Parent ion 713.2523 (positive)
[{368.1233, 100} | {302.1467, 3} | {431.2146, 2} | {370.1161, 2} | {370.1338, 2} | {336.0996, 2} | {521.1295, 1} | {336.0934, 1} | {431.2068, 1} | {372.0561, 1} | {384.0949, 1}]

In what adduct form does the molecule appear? [2M+Na]+
MolecularFormula: C17H19N3O5
Formula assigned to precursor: C34H38N6NaO10+
Instrument: Bruker timsTOF Pro 2
Which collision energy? 40 eV
CCS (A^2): 254.8
